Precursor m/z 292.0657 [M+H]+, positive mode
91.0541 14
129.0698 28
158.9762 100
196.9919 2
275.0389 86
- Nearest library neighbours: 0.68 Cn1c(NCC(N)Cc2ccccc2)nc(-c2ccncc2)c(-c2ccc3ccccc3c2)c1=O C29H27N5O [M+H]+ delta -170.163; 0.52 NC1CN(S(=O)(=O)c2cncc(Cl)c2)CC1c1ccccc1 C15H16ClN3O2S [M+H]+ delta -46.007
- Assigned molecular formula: C16H15Cl2N
- Chemotaxonomic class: Benzenoids / Tetralins
- Proposed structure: NC1CCC(c2ccc(Cl)c(Cl)c2)c2ccccc21
- Name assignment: Dasotraline
- Instrument: Orbitrap ID-X
- Energy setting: 20% (normalized)
